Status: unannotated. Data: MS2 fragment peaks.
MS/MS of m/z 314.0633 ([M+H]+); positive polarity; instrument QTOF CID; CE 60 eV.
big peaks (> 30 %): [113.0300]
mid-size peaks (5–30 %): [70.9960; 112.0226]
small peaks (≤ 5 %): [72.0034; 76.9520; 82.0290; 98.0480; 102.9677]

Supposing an [M+H]+ ion, M works out to 314.0633 - 1.0073 = 313.0560 Da.
formula_candidates=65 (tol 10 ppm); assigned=C12H15N3O3S2; error=+1.7 ppm; rdbe=7
Peak-by-peak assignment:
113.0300 C5H7NS+, loss of C7H9N2O3S
112.0226 C5H6NS+, loss of C7H10N2O3S
98.0480 C4H6N2O+, loss of C8H10NO2S2
72.0034 C3H4S+, loss of C9H12N3O3S
70.9960 C3H3S+, loss of C9H13N3O3S
Fragmentation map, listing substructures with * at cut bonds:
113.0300 *Cc1csc(C)n1
112.0226 *Cc1csc(C)n1
98.0480 *Nc1cc(C)no1
Verdict: Cc1cc(NC(=O)C(C)S(=O)Cc2csc(C)n2)on1 (formula C12H15N3O3S2).
FYI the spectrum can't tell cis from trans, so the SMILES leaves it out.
